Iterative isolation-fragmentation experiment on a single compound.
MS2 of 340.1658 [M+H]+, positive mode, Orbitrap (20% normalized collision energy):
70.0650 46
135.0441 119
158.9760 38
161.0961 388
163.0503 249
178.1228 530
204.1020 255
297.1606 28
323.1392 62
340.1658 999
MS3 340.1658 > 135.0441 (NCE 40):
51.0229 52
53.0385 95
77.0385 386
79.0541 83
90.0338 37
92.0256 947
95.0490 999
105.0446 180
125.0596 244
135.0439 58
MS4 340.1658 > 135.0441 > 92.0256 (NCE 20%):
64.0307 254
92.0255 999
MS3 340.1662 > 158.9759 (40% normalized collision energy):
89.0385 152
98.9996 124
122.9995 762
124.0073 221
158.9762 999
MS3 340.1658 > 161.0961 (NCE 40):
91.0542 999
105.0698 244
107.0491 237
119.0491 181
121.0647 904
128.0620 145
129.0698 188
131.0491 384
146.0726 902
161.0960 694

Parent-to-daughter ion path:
C19H22N3O3+ -(C8H9N3O2)-> C11H13O+
Question: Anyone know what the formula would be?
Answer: C19H21N3O3
Question: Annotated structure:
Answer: COc1ccc(C2CCN(C(=O)Nc3ccc(C(N)=O)cc3)C2)cc1
